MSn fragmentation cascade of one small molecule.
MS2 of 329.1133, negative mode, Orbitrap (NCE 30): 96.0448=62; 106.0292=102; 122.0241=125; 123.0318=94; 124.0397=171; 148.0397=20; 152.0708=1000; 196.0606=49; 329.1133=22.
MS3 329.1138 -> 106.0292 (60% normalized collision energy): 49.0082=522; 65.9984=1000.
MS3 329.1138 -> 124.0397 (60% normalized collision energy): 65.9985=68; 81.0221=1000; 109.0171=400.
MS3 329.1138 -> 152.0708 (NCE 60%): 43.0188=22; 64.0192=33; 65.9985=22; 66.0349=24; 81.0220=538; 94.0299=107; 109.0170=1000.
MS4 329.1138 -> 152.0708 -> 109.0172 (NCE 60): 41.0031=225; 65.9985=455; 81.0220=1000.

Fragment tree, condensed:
C17H17N2O5- -(C11H13NO4)-> C6H4NO-
C17H17N2O5- -(C11H11NO3)-> C6H6NO2-
C17H17N2O5- -(C9H7NO3)-> C8H10NO2- -(C3H7)-> C5H3NO2-
Q: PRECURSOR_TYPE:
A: [M-H]-
Q: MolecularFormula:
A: C17H18N2O5
Q: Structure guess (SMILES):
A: CCOc1cn(C)c(C(=O)NCc2ccc3c(c2)OCO3)cc1=O
